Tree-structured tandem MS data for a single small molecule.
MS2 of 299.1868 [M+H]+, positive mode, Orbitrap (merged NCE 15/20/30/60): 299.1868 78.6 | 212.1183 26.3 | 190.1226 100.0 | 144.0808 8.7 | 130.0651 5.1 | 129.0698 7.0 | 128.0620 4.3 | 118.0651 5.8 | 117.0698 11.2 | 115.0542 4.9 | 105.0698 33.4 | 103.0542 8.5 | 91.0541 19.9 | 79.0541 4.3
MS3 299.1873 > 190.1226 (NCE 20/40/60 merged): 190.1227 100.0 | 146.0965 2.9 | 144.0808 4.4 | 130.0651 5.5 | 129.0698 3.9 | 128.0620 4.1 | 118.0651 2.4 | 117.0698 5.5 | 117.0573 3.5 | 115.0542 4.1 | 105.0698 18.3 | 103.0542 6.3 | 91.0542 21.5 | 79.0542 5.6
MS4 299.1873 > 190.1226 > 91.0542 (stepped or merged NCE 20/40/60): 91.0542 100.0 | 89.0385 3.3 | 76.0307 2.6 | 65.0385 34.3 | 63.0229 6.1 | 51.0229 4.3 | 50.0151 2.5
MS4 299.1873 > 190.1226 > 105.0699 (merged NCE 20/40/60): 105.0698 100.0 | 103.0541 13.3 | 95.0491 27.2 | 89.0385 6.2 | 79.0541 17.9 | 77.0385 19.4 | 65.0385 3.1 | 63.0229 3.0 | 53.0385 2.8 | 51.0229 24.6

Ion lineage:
C17H23N4O+ -(C5H7N3)-> C12H16NO+ -(C5H9NO)-> C7H7+
C17H23N4O+ -(C5H7N3)-> C12H16NO+ -(C4H7NO)-> C8H9+
Formula	C17H22N4O
Smiles	Cc1cc(NC(CN2CCOCC2)c2ccccc2)ncn1
